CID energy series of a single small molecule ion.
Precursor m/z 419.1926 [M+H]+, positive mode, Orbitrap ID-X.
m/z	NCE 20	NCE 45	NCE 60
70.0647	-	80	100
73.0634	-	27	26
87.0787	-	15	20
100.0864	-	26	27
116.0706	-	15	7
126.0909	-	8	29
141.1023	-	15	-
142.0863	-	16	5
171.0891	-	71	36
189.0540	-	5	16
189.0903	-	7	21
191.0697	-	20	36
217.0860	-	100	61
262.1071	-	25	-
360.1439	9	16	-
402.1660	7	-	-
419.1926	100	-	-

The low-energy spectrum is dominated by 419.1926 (C20H27N4O6+), the high-energy spectrum by 70.0647 (C4H8N+).
1. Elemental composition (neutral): C20H26N4O6
2. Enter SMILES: CCc1cc(=O)oc2cc(OC(C)C(=O)NC(CCCN=C(N)N)C(=O)O)ccc12
3. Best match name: EiM08-08824
